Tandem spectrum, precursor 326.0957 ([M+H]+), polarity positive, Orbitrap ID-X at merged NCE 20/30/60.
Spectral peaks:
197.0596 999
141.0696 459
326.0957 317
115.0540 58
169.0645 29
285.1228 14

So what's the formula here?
C17H15N3O2S
Functional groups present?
amide, benzene ring
Which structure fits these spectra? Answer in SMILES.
CCc1nnc(NC(=O)c2ccc(Oc3ccccc3)cc2)s1
